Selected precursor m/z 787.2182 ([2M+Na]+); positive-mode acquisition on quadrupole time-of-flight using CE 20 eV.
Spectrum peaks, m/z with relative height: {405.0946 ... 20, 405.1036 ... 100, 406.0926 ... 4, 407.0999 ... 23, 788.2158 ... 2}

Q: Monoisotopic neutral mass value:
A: 382.1133
Q: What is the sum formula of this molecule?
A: C16H22N4O3S2
